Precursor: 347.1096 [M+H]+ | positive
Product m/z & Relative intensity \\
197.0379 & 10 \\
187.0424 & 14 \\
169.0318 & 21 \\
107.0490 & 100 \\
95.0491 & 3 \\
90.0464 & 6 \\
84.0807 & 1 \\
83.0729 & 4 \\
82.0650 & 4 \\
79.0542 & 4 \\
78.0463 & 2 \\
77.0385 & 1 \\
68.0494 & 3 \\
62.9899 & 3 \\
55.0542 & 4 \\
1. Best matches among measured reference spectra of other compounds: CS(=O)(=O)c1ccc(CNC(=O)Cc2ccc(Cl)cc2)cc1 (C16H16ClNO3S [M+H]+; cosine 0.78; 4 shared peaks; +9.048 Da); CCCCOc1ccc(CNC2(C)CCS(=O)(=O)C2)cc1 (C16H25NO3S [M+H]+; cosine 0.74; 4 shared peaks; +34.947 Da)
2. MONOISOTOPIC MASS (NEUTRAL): 346.1021
3. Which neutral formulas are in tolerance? C14H22N2O4S2 (+0.6 ppm), C10H18F3N4O4P (+1.6 ppm), C13H24ClFO5S (+1.8 ppm); 45 CHNOPSFCl formulas within 5 ppm
4. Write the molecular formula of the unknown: C14H22N2O4S2
5. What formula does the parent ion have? C14H23N2O4S2+
6. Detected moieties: sulfone; secondary amine; sulfonamide; benzene ring; piperidine
7. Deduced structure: CNC1CCN(S(=O)(=O)c2cc(S(C)(=O)=O)ccc2C)CC1
8. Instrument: Orbitrap ID-X
9. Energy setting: 60% (normalized)
